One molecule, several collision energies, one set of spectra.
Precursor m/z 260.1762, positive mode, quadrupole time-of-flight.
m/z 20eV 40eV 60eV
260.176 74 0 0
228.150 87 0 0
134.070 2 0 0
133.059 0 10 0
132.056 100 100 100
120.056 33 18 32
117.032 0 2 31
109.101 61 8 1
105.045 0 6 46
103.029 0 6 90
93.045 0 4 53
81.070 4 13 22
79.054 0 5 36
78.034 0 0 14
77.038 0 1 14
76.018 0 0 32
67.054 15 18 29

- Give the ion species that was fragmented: [M+H]+
- Anyone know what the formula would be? C15H21N3O
- Structure, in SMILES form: COCCC1(CNc2ccc(C#N)nc2)CCCC1
- Substance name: 5-({[1-(2-methoxyethyl)cyclopentyl]methyl}amino)pyridine-2-carbonitrile
